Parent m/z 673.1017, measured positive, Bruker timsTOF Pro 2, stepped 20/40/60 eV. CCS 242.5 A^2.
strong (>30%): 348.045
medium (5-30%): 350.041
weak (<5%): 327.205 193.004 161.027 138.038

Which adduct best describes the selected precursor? [2M+Na]+
Molecular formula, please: C13H15N3O3S2
Canonical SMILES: c1(CS(=O)(=O)Cc2csc(C3CC3)n2)noc(C2CC2)n1
